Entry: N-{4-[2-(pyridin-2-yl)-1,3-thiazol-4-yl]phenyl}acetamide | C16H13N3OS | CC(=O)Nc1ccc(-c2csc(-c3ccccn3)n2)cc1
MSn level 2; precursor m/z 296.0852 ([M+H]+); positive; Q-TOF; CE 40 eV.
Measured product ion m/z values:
m=105.0448;h=25
m=106.0655;h=165
m=107.0492;h=20
m=117.0576;h=425
m=123.0266;h=28
m=133.0112;h=60
m=136.0214;h=25
m=149.0294;h=92
m=150.0376;h=999
m=151.0230;h=59
m=192.0483;h=89
m=221.0938;h=21
m=226.0561;h=26
m=237.0482;h=33
m=253.0673;h=83
m=254.0748;h=234
m=255.0593;h=42
m=256.0678;h=25
m=296.0856;h=177
Collision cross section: 170.7
